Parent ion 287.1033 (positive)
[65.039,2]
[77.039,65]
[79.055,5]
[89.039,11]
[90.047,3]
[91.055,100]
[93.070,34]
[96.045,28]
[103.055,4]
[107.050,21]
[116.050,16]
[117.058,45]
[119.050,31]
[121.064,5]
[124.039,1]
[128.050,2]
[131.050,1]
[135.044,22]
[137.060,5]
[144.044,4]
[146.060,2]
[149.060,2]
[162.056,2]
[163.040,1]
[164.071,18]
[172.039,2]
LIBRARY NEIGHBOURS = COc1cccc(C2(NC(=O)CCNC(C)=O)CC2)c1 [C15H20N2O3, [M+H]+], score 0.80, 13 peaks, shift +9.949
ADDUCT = [M+H]+
CANDIDATE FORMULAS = C15H14N2O4 (+2.3 ppm), C11H18F3O3P (+5.1 ppm), C10H23ClN2OS2 (+7.0 ppm), C11H20ClFO5 (-8.1 ppm); 40 CHNOPSFCl formulas within 10 ppm
FORMULA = C15H14N2O4
DIAGNOSTIC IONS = 91.055 = benzyl/tropylium, 77.039 = phenyl
RDBE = 10
SMILES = Cc1cc(CC(=O)N2Cc3ccc(C(=O)O)cc3C2)no1
INSTRUMENT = Bruker timsTOF Pro 2
COLLISION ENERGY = 60 eV
